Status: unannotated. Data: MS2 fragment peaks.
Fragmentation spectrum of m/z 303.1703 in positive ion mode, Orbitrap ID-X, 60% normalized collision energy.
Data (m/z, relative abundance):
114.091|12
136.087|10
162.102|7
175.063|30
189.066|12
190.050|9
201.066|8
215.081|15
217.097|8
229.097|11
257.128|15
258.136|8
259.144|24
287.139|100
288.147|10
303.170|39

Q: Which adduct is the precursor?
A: [M+H]+
Q: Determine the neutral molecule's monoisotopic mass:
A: 302.1630
Q: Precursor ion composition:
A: C17H23N2O3+
Q: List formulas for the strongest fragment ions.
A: 287.139 C16H19N2O3+; 259.144 C15H19N2O2+; 257.128 C15H17N2O2+; 215.081 C12H11N2O2+; 175.063 C10H9NO2+
Q: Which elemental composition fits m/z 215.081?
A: C12H11N2O2+
Q: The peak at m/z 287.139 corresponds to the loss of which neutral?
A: CH4
Q: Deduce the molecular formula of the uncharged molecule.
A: C17H22N2O3
Q: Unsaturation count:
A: 8
Q: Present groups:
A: alcohol, methoxy, aniline nitrogen, benzene ring, pyridine, piperidine
Q: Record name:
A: [1-(6,7-dimethoxyquinolin-4-yl)piperidin-4-yl]methanol
Q: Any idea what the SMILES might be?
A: COc1cc2nccc(N3CCC(CO)CC3)c2cc1OC
